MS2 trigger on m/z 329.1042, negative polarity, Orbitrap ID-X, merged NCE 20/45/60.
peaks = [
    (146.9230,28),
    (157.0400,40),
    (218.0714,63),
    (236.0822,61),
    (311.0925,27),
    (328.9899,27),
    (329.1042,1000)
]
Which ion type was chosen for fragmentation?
[M-H]-
Candidate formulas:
C19H14N4O2 (-0.6 ppm), C13H21F3O4S (+0.6 ppm), C10H20ClFN4O5 (+2.6 ppm), C9H20FN4O6P (+3.1 ppm); 35 CHNOPSFCl formulas within 5 ppm
Composition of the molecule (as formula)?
C19H14N4O2
Report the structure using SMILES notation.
c1c(-c2nc3ncccc3o2)ccc(NC(=O)c2cccnc2)c1C
